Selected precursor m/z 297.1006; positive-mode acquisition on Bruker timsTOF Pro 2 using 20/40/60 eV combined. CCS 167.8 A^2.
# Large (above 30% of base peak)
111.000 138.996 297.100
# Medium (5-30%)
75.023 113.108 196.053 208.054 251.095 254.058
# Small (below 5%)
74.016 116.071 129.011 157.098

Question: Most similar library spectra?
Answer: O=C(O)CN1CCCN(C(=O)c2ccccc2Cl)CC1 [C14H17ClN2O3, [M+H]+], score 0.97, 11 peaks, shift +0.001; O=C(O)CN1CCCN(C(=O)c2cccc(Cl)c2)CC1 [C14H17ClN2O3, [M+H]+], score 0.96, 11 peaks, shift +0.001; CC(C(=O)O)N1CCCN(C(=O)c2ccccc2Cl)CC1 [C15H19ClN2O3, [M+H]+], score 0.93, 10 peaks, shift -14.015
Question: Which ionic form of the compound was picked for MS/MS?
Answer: [M+H]+
Question: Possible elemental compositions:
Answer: C11H20O7S (+1.2 ppm), C14H17ClN2O3 (+1.9 ppm), C8H17F4N2O3P (+6.9 ppm); 41 CHNOPSFCl formulas within 10 ppm
Question: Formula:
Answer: C14H17ClN2O3
Question: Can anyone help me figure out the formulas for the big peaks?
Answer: 251.095 C13H16ClN2O+, 208.054 C11H11ClNO+, 196.053 C10H11ClNO+, 138.996 C7H4ClO+, 111.000 C6H4Cl+
Question: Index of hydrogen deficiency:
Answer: 7
Question: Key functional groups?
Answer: carboxylic acid; amide; tertiary amine; benzene ring; aryl chloride
Question: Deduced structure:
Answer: O=C(O)CN1CCCN(C(=O)c2ccc(Cl)cc2)CC1
Question: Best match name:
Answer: 2-[4-(4-chlorobenzoyl)-1,4-diazepan-1-yl]acetic acid
